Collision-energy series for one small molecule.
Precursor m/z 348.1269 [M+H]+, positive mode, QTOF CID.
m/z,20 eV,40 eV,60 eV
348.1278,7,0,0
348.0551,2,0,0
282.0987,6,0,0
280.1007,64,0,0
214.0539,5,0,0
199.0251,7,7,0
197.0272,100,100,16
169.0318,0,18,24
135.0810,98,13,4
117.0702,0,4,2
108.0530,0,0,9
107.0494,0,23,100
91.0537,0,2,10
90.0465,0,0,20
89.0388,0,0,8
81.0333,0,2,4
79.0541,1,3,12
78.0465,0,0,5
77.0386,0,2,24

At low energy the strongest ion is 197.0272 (C9H9O3S+), but at high energy 107.0494 (C7H7O+) outgrows it.
- Top-ranked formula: C18H21NO4S
- Compound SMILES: Cc1ccc(S(C)(=O)=O)cc1C(=O)N1CCCCC1c1ccco1
